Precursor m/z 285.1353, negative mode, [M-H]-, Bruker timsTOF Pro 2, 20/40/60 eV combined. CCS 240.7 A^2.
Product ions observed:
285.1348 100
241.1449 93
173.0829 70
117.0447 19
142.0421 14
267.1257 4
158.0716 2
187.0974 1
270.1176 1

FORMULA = C15H18N4O2
GROUPS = carboxylic acid, aniline nitrogen, benzene ring, piperidine, pyrimidine
SMILES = CNc1nc(N2CCCC(C(=O)O)C2)nc2ccccc12
